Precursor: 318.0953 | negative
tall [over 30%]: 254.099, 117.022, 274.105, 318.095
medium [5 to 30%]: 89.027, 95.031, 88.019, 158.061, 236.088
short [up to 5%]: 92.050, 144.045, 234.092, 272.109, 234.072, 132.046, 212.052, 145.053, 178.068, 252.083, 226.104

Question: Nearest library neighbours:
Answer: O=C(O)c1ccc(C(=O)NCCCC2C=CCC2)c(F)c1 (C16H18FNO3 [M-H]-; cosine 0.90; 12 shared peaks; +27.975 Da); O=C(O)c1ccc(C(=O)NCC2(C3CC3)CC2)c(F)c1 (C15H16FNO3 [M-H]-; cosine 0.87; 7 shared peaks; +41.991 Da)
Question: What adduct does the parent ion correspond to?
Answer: [M-H]-
Question: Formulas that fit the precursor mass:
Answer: C17H15F2NO3 (+1.8 ppm), C12H21F4NS2 (-8.1 ppm), C8H23ClN5O2PS (+8.5 ppm), C15H14F5NO (+9.5 ppm); 56 CHNOPSFCl formulas within 10 ppm
Question: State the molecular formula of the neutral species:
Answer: C17H15F2NO3
Question: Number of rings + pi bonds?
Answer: 10
Question: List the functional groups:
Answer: carboxylic acid, amide, benzene ring, aryl fluoride
Question: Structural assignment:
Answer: O=C(O)c1ccc(C(=O)NCCCc2cccc(F)c2)c(F)c1
Question: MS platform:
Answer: Bruker timsTOF Pro 2
Question: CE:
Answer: 20/40/60 eV combined
Question: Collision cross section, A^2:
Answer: 185.4
